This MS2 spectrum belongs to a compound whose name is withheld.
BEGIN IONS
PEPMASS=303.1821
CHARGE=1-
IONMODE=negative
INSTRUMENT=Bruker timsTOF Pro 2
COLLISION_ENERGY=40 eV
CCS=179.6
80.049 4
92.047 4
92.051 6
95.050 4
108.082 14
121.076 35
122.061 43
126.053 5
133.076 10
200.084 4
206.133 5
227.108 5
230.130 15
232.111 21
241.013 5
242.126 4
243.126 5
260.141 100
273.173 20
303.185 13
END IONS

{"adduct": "[M-H]-", "formula": "C16H24N4O2", "smiles": "Cn1nc(C2CC2)cc1CNC(=O)C12CNCC1CCOC2"}
